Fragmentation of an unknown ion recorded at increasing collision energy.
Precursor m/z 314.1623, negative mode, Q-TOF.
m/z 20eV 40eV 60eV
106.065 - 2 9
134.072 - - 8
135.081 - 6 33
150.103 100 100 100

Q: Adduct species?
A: [M-H]-
Q: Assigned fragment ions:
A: 150.103 C8H12N3-
Q: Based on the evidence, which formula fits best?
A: C16H21N5O2
Q: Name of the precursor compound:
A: 1-(6-tert-butylpyridazin-3-yl)-3-(5-cyclopropyl-3-methyl-1,2-oxazol-4-yl)urea
Q: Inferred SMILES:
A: o1nc(C)c(NC(=O)Nc2ccc(C(C)(C)C)nn2)c1C1CC1
